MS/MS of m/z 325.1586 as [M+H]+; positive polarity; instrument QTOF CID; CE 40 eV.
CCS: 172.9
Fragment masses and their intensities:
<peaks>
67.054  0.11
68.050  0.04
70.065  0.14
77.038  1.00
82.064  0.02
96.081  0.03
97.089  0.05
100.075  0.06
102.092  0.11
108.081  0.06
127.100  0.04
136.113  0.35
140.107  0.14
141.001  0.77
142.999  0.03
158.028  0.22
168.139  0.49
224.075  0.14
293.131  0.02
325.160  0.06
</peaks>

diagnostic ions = 77.038 = phenyl, 70.065 = pyrrolinium (proline/pyrrolidine immonium)
formula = C16H24N2O3S
rdbe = 6
groups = methoxy, tertiary amine, sulfonamide, benzene ring, pyrrolidine
smiles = COC1CCN(C2CCCC2NS(=O)(=O)c2ccccc2)C1
